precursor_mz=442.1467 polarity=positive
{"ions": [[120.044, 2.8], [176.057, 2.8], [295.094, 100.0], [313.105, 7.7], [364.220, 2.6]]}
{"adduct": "[M+H]+", "neutral_mass": "441.1397", "formula": "C19H19N7O6", "fragments": "295.094 C14H11N6O2+", "class": "Carboxylic acids and derivatives / Amino acids, peptides, and analogues", "np_class": "Alkaloids > Pseudoalkaloids > pteridine alkaloids", "groups": "carboxylic acid; amide; aniline nitrogen; benzene ring; pyrimidine", "smiles": "Nc1nc(=O)c2nc(CNc3ccc(C(=O)NC(CCC(=O)O)C(=O)O)cc3)cnc2[nH]1", "name": "2-((4-((2-Amino-4-Oxo-1H-Pteridin-6-Yl)Methylamino)Benzoyl)Amino)Pentanedioic Acid", "reported_from": "Arabidopsis thaliana, Angelica sinensis, Phaseolus vulgaris, Homo sapiens and 1 more", "instrument": "Orbitrap ID-X", "collision_energy": "20% (normalized)"}
